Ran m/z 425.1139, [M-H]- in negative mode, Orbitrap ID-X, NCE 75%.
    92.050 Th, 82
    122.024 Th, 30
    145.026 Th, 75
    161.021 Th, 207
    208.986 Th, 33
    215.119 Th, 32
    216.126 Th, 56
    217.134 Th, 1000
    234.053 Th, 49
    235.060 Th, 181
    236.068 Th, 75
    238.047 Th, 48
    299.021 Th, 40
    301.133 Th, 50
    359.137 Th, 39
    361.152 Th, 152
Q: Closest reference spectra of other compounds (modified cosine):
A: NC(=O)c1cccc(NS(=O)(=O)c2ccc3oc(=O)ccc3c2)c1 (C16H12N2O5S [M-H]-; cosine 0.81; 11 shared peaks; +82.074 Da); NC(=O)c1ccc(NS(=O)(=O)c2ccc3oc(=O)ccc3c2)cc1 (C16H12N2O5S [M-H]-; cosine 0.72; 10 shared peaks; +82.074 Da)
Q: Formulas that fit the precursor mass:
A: C23H20F2N2O2S (-0.4 ppm), C10H28ClN6O6PS (-1.3 ppm), C20H21F3N2O3S (-3.1 ppm); 130 CHNOPSFCl formulas within 5 ppm
Q: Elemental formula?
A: C20H21F3N2O3S
Q: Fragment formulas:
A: 217.134 C13H17N2O-, 215.119 C13H15N2O-, 92.050 C6H6N-
Q: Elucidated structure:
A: O=C(c1ccc(NS(=O)(=O)c2cccc(C(F)(F)F)c2)cc1)N1CCCCCC1
